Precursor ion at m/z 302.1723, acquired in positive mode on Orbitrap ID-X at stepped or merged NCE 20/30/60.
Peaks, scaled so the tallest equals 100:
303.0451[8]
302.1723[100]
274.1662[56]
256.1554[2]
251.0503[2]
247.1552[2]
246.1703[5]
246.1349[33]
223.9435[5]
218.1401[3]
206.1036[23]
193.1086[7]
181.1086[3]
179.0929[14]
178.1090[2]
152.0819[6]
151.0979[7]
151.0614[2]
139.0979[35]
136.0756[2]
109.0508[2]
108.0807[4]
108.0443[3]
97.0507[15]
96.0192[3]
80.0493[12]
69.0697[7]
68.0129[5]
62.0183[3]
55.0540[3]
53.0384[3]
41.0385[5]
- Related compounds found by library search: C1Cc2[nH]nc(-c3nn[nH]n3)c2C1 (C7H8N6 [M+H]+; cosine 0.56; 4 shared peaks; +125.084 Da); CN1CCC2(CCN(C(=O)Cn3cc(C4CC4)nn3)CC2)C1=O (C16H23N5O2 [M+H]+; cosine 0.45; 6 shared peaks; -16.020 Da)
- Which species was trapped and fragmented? [M+H]+
- Predicted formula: C14H19N7O
- Assigned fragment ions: 193.1086 C9H13N4O+; 179.0929 C8H11N4O+; 152.0819 C7H10N3O+; 151.0979 C7H11N4+; 139.0979 C6H11N4+; 97.0507 C3H5N4+; 80.0493 C5H6N+; 69.0697 C5H9+
- Elucidated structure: CC1CN(C(=O)c2cn(CC3CCC3)nn2)c2ncnn2C1
